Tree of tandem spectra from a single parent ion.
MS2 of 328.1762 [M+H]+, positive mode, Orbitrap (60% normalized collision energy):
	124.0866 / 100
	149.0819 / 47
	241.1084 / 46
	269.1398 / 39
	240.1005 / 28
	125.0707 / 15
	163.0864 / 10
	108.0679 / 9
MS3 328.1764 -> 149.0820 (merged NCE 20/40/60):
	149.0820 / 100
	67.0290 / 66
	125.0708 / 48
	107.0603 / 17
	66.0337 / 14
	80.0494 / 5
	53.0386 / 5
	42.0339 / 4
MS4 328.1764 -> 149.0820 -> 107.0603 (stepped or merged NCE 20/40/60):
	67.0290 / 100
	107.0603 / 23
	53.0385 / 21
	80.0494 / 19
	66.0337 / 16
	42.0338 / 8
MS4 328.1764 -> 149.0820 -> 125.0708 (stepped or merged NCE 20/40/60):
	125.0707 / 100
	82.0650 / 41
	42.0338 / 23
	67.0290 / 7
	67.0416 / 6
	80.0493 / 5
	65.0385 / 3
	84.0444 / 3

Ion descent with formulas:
C17H22N5O2+ -(C10H13NO2)-> C7H9N4+ -(CH2N2)-> C6H7N2+
What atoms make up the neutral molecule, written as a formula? C17H21N5O2
Structure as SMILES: CC(=O)N=C(Nc1ccc(OCC)cc1)Nc1nc(C)cc(C)n1
